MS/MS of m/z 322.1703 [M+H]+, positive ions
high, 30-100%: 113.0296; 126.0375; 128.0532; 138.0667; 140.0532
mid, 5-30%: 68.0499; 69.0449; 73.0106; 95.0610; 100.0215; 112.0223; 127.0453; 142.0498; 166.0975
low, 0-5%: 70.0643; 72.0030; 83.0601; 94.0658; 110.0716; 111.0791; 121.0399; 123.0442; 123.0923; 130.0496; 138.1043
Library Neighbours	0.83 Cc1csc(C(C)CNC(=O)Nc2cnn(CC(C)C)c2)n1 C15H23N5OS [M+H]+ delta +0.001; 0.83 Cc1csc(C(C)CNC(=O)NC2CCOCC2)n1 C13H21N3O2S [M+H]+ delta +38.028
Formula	C15H23N5OS
Groups	urea, pyrazole, thiazole
Smiles	CCn1nc(C)c(NC(=O)NCC(C)c2nc(C)cs2)c1C
Name	3-(1-ethyl-3,5-dimethyl-1H-pyrazol-4-yl)-1-[2-(4-methyl-1,3-thiazol-2-yl)propyl]urea
Instrument	Bruker timsTOF Pro 2
Collision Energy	60 eV
Ccs	178.3
